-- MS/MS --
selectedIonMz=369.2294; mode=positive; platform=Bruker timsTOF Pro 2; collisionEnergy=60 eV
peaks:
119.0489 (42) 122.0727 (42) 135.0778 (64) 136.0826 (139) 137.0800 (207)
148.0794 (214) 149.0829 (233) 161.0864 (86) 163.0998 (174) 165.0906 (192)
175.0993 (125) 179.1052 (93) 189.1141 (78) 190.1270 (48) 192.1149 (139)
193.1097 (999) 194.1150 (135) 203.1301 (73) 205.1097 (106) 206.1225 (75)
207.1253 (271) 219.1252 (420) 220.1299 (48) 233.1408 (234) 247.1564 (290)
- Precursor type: [M+H]+
- Monoisotopic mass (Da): 368.2212
- Which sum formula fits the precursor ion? C21H29N4O2+
- Major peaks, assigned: 189.1141 C10H13N4+; 149.0829 C7H9N4+; 137.0800 C6H9N4+; 135.0778 C9H11O+; 119.0489 C8H7O+
- Looking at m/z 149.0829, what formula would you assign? C7H9N4+
- What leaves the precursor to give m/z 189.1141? C11H16O2
- Which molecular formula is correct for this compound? C21H28N4O2
- Index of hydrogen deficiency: 10
- Groups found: aniline nitrogen, benzene ring, piperidine, morpholine, pyrimidine
- Known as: 4-{6-[4-(3,4-dimethylphenoxy)piperidin-1-yl]pyrimidin-4-yl}morpholine
- Annotated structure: Cc1ccc(OC2CCN(c3cc(N4CCOCC4)ncn3)CC2)cc1C
